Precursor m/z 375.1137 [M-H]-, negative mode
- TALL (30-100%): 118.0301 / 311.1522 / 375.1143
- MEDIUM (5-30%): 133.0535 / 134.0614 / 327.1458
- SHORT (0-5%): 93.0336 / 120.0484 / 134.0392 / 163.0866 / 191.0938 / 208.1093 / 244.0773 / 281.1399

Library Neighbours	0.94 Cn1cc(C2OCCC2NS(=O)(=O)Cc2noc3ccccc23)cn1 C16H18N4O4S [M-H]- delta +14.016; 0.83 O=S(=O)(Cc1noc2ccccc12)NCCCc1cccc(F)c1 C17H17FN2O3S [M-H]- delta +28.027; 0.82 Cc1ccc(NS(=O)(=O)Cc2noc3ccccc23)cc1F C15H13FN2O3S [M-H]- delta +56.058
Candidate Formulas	C17H20N4O4S (+1.2 ppm), C12H23F3N4O2S2 (-1.3 ppm), C16H23F2N2O2PS (+6.3 ppm), C12H18F2N8O2S (-8.4 ppm); 128 CHNOPSFCl formulas within 10 ppm
Formula	C17H20N4O4S
Fragments	134.0614 C8H8NO-; 118.0301 C7H4NO-
Smiles	c1cccc2c(CS(=O)(=O)NC3CCOC3c3cnn(CC)c3)noc12
Instrument	Bruker timsTOF Pro 2
Collision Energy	20 eV
Ccs	185.6
